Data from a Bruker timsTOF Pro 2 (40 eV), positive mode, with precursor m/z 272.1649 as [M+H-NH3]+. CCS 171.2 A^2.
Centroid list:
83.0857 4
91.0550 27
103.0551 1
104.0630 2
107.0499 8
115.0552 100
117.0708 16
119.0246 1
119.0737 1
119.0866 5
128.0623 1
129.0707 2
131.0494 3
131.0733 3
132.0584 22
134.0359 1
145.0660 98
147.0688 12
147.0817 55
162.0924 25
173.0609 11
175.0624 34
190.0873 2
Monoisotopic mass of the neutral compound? 288.1838. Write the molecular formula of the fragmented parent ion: C17H22NO2+. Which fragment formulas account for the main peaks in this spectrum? 175.0624 C10H9NO2+, 162.0924 C10H12NO+, 147.0817 C10H11O+, 145.0660 C10H9O+, 132.0584 C9H8O+, 117.0708 C9H9+, 115.0552 C9H7+, 91.0550 C7H7+. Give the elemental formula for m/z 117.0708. C9H9+. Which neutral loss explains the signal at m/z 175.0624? C7H13. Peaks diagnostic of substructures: 91.0550 = benzyl/tropylium. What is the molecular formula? C17H24N2O2. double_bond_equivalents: 7. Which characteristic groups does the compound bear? amide; methoxy; primary amine; benzene ring. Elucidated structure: c12cccc(OC)c1CCC2(N)C(=O)NC1CC(C)(C)C1. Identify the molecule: 1-amino-N-(3,3-dimethylcyclobutyl)-4-methoxy-2,3-dihydro-1H-indene-1-carboxamide.
